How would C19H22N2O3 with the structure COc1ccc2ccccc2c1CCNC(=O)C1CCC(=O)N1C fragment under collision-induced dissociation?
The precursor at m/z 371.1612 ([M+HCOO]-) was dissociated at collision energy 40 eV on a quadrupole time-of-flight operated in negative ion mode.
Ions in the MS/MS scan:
mz:
72.046 156.057 168.083 293.129 325.155
intensity:
0.03 1.00 0.05 0.10 0.03
ion:
[C3H6NO-] [C11H8O-] [C12H10N-] [C18H17N2O2-] [C19H21N2O3-]
